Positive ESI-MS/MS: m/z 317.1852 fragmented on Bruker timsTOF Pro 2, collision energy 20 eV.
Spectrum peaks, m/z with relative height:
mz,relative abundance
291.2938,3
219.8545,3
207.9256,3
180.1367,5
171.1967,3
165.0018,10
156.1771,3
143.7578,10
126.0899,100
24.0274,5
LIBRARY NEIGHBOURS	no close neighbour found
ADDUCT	[M+H]+
FORMULA	C18H24N2O3
GROUPS	amide; lactam; benzene ring
SMILES	C(C)C(C(=O)Nc1ccc(OCC2CC2)cc1)N1CCCC1=O
